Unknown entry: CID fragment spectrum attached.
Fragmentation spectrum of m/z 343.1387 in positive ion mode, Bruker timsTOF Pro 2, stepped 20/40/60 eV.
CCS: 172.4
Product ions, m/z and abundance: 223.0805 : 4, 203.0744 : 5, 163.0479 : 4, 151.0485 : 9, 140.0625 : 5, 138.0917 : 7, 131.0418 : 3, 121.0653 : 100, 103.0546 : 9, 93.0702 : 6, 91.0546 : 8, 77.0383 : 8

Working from [M+H]+: M = 343.1387 - 1.0073 = 342.1314 Da.
A 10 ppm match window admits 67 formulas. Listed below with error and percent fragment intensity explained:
C10H15FN10O3 +0.5 ppm, 100%
C11H19N8O3P -1.0 ppm, 100%
C15H17F3N4O2 +3.1 ppm, 100%
C13H14N10O2 +3.8 ppm, 100%
The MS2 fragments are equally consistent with C15H17F3N4O2 and with C13H14N10O2; C15H17F3N4O2 is the formula (+3.1 ppm, RDBE 8).
Fragments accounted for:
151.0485 C5H6F3N2+, loss of C10H12N2O2
121.0653 C8H9O+, loss of C7H9F3N4O
103.0546 C8H7+, loss of C7H11F3N4O2
91.0546 C7H7+, loss of C8H11F3N4O2
77.0383 C6H5+, loss of C9H13F3N4O2
Best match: Cn1cc(CNC(=O)NC2CCCc3occc32)c(C(F)(F)F)n1 [C15H17F3N4O2]
